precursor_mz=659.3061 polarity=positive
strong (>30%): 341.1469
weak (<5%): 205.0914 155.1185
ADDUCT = [2M+Na]+
FORMULA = C17H22N2O4
PRECURSOR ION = C34H44N4NaO8+
FRAGMENTS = 341.1469 C17H22N2NaO4+, 155.1185 C8H15N2O+
SMILES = Cc1ccccc1C(=O)NC1CCN(C(C(=O)O)C(C)C)C1=O
INSTRUMENT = Bruker timsTOF Pro 2
COLLISION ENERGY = 60 eV
CCS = 247.9
